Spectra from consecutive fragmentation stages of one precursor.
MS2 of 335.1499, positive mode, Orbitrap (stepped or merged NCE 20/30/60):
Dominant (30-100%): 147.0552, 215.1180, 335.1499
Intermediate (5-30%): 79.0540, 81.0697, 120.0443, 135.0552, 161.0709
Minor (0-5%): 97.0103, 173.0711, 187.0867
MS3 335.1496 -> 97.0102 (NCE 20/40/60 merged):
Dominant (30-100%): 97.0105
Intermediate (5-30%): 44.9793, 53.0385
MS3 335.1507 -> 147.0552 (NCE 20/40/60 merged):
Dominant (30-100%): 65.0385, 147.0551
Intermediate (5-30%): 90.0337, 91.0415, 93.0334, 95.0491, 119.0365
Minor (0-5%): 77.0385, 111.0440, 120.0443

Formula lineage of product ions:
C19H19N4O2+ -(C11H12N2O)-> C8H7N2O+
1. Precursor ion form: [M+H]+
2. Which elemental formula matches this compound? C19H18N4O2
3. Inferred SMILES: N#Cc1ccnc(OCC2CCN(c3nc4ccccc4o3)CC2)c1
